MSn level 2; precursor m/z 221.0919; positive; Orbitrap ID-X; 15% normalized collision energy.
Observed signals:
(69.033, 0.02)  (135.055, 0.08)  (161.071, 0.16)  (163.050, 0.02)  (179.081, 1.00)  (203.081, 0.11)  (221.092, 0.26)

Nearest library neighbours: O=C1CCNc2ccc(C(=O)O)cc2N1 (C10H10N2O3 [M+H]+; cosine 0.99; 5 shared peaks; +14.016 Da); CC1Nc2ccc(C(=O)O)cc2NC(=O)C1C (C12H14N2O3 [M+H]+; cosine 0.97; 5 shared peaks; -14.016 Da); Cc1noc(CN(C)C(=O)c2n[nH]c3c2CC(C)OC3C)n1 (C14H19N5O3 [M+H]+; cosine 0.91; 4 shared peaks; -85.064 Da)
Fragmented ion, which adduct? [M+H]+
Which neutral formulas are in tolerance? C9H14F2N2S (+0.2 ppm), C11H12N2O3 (-0.8 ppm), C6H13ClN6O (+3.1 ppm)
Assigned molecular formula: C11H12N2O3
Peak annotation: 203.081 C11H11N2O2+; 179.081 C9H11N2O2+; 161.071 C9H9N2O+
What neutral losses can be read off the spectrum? H2O (water) to 203.081
What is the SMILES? CC1CC(=O)Nc2cc(C(=O)O)ccc2N1
